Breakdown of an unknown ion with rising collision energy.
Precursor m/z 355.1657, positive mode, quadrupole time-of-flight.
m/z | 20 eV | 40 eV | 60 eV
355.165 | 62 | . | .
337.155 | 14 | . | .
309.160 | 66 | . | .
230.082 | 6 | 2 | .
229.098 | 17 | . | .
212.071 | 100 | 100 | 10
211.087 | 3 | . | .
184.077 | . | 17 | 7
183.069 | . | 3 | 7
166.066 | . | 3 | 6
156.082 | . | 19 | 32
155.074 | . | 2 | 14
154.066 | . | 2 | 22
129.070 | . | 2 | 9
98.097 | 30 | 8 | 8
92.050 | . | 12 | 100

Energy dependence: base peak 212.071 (C13H10NO2+) at low CE -> 92.050 (C6H6N+) at high CE.
What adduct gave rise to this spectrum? [M+H]+. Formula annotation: C20H22N2O4. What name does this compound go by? 1-{3-[(pyridin-3-yl)methoxy]benzamido}cyclohexane-1-carboxylic acid. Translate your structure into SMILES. O=C(NC1(C(=O)O)CCCCC1)c1cccc(OCc2cccnc2)c1.
